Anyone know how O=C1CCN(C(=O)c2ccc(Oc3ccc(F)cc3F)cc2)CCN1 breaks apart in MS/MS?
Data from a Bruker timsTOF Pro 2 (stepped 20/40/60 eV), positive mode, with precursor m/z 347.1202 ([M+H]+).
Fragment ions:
151.037:15 157.046:4 177.052:30[C11H7F2+] 233.042:100[C13H7F2O2+]
Collision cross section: 183.8
